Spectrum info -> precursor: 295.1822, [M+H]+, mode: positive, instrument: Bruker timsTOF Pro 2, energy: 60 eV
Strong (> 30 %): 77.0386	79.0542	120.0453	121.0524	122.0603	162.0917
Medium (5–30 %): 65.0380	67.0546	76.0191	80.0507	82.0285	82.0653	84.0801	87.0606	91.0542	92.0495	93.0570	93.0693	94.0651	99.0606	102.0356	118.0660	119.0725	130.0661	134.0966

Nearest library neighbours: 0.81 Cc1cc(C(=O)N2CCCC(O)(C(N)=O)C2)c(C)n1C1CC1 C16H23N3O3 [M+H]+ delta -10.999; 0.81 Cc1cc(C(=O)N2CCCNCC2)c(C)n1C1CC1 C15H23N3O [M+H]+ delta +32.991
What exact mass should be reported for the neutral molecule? 294.1744
Which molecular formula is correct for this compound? C16H23FN2O2
Assigned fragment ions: 162.0917 C10H12NO+, 122.0603 C7H8NO+, 121.0524 C7H7NO+, 120.0453 C4H7FNO2+, 94.0651 C6H8N+, 91.0542 C7H7+, 79.0542 C6H7+, 77.0386 C6H5+
Suggested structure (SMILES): Cc1cc(C(=O)N2CCCC(F)(CO)C2)c(C)n1C1CC1
What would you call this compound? [1-(1-cyclopropyl-2,5-dimethyl-1H-pyrrole-3-carbonyl)-3-fluoropiperidin-3-yl]methanol
